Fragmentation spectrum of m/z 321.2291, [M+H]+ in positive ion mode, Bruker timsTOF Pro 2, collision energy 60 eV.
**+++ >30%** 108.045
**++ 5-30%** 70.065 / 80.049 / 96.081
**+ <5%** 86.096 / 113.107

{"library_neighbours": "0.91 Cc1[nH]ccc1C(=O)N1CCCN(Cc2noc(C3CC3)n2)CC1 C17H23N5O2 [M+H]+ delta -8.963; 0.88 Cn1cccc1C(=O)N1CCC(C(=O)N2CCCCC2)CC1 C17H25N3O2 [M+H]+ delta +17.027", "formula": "C17H28N4O2", "smiles": "CCN(CC)C(=O)CN1CCC(NC(=O)c2c[nH]cc2C)CC1"}
